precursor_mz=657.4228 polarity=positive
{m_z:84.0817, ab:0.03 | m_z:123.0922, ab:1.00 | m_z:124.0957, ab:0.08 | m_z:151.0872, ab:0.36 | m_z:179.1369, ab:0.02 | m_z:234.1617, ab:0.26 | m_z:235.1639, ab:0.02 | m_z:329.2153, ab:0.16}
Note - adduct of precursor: [2M+H]+
Formula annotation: C16H26F2N4O
Give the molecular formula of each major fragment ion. 123.0922 C7H11N2+, 84.0817 C5H10N+
Are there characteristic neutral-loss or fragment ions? 84.0817 = tetrahydropyridinium (piperidine type)
Suggested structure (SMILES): Cc1n[nH]c(C)c1C(C)C(=O)N1CCC(N(C)CC(F)F)CC1
Which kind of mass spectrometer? Bruker timsTOF Pro 2
Energy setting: 60 eV
CCS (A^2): 252.9
